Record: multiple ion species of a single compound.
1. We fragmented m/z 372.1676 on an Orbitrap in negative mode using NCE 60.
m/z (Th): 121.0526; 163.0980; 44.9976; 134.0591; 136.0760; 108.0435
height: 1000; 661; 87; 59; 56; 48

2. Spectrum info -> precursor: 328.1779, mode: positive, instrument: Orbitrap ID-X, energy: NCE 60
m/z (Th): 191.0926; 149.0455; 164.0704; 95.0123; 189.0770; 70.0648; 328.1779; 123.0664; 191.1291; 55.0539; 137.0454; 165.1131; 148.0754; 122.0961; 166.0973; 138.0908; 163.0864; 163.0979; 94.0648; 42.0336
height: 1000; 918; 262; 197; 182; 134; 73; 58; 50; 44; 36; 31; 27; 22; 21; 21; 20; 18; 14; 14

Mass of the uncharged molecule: 327.1694 from 372.1676 as [M+HCOO]-, 327.1706 from 328.1779 as [M+H]+.
What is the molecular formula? C17H21N5O2. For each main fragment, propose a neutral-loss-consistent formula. from the [M+H]+ precursor, 191.0926 C9H11N4O+; 189.0770 C9H9N4O+; 164.0704 C9H10NO2+; 149.0455 C6H5N4O+; 70.0648 C4H8N+. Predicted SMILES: COc1ccc(C)cc1NC(=O)Nc1cnc(N2CCCC2)nc1.
